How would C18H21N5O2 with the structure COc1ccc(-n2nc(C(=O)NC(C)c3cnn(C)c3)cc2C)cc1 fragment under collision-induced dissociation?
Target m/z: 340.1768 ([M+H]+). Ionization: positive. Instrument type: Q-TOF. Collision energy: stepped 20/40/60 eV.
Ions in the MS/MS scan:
strong (>30%): 109.0765 [C6H9N2+] 172.0635 187.0872 [C11H11N2O+] 232.1086 [C12H14N3O2+] 340.1775 [C18H22N5O2+]
medium (5-30%): 117.0578 121.0654 133.0518 143.0608 [C9H7N2+] 144.0685 [C9H8N2+] 146.0604 146.0843 [C9H10N2+] 148.0755 174.0789 189.1025 [C11H13N2O+] 215.0820 [C12H11N2O2+]
weak (<5%): 105.0573 156.0680 [C10H8N2+] 174.0571 200.0586
